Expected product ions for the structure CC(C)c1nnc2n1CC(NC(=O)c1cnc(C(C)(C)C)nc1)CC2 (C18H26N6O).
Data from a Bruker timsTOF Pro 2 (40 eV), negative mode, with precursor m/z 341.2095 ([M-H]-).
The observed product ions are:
• 124.088/0.02 C6H10N3-
• 135.093/1.00 C8H11N2-
• 162.104/0.17 C9H12N3-
• 205.110/0.06 C10H13N4O-
• 341.210/0.08 C18H25N6O-
Ion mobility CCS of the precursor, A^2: 198.0
